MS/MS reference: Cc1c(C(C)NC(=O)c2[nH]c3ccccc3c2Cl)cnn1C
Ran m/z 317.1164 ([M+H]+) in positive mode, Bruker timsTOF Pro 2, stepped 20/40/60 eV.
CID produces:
82.0667 = 3
97.0776 = 7
123.0007 = 8
123.0930 = 100
140.1195 = 2
150.0116 = 12
178.0067 = 25
221.0486 = 3
317.1171 = 37
